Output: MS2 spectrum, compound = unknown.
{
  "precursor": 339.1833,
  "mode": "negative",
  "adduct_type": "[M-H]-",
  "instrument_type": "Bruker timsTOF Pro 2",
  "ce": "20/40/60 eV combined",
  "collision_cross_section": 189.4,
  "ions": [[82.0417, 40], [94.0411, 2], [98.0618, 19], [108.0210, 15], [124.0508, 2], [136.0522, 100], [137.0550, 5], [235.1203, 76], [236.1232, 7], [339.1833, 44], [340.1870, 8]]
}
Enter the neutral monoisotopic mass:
340.1899
Report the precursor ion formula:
C19H23N4O2-
Exercise: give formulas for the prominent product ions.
235.1203 C11H15N4O2-; 136.0522 C6H6N3O-; 108.0210 C4H2N3O-; 98.0618 C5H8NO-; 82.0417 C3H4N3-
Give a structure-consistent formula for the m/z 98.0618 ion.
C5H8NO-
Proposed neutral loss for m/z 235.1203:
C8H8
Candidate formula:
C19H24N4O2
double_bond_equivalents:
10
Notes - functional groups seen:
amide; benzene ring; pyrazole
Elucidated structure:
CC1CC1C(=O)NCCC(=O)Nc1ccnn1CCc1ccccc1
What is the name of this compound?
3-[(2-methylcyclopropyl)formamido]-N-[1-(2-phenylethyl)-1H-pyrazol-5-yl]propanamide
